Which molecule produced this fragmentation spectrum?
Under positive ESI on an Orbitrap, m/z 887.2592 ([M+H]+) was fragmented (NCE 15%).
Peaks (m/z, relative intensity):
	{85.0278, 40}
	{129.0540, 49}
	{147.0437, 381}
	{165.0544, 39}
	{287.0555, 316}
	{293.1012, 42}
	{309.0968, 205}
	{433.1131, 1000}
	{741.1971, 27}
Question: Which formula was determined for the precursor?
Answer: C42H47O21+
Question: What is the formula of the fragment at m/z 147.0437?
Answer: C9H7O2+
Question: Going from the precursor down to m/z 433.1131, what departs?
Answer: C21H26O11
Question: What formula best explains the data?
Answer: C42H46O21
Question: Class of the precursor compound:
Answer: Phenylpropanoids and polyketides > Flavonoids > Flavonoid glycosides
Question: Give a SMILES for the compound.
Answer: CC1OC(OCC2OC(Oc3c(-c4ccc(O)cc4)oc4cc(OC5OC(C)C(O)C(O)C5O)cc(O)c4c3=O)C(O)C(O)C2OC(=O)C=Cc2ccc(O)cc2)C(O)C(O)C1O
Question: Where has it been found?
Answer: Eustoma exaltatum
